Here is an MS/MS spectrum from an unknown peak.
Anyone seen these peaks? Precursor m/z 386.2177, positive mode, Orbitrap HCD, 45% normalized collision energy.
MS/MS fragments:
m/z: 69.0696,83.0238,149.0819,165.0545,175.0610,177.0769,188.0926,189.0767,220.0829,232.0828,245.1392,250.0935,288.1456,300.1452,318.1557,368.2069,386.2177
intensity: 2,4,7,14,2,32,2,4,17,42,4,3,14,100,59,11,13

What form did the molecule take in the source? [M+H]+
Uncharged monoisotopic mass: 385.2114
Assign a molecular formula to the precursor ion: C20H28N5O3+
Propose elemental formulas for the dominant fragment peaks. 318.1557 C15H20N5O3+, 300.1452 C15H18N5O2+, 232.0828 C10H10N5O2+
Which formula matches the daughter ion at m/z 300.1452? C15H18N5O2+
Identify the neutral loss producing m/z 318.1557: C5H8
What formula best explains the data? C20H27N5O3
Double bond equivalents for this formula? 10
Substructure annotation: ketone; imidazole; pyrimidine
2D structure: Cc1cn2c3c(=O)n(CC(=O)C(C)(C)C)c(=O)n(C)c3nc2n1C1CCCC1
